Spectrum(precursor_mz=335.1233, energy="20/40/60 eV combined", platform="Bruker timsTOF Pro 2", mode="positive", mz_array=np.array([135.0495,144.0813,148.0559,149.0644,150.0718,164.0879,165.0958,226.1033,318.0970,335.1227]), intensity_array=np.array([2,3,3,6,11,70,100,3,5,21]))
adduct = [M+H]+
neutral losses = H3N (ammonia) to 318.0970
formula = C17H19FN2O2S
rdbe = 9
groups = aniline nitrogen, sulfonamide, benzene ring, aryl fluoride
name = 2-[(8-fluoro-6-methyl-1,2,3,4-tetrahydroquinolin-1-yl)methyl]benzene-1-sulfonamide
smiles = Cc1cc(F)c2c(c1)CCCN2Cc1ccccc1S(N)(=O)=O
